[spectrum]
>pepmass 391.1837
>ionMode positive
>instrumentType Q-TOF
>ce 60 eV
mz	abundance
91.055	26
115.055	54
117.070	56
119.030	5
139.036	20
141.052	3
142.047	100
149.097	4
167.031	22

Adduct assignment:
[M+H]+
Write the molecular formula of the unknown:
C21H24F2N2O3
Candidate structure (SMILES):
COCC(C)(NC(=O)CC(NC(C)=O)c1c(F)cccc1F)c1ccccc1
